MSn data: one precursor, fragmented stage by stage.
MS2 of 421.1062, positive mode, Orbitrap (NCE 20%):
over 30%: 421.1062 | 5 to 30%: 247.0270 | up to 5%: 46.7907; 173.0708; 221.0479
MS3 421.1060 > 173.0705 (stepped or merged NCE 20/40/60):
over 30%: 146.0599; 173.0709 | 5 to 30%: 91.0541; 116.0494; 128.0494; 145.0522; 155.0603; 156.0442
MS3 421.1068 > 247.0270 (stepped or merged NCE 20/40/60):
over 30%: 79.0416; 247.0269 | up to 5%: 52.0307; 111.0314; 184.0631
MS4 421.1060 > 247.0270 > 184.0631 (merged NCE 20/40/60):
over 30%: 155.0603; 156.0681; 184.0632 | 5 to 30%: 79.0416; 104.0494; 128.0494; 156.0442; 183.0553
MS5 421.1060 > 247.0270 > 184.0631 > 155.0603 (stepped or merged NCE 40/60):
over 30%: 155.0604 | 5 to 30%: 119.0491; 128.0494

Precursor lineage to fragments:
C22H18ClN4O3+ -(C12H9ClN2O2)-> C10H9N2O+
C22H18ClN4O3+ -(C10H10N2O)-> C12H8ClN2O2+ -(CClO)-> C11H8N2O+ -(CHO)-> C10H7N2+
Ionization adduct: [M+H]+. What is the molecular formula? C22H17ClN4O3. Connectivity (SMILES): Cn1nc(CC(=O)Nc2ccc(Oc3ccncc3)c(Cl)c2)c2ccccc2c1=O.
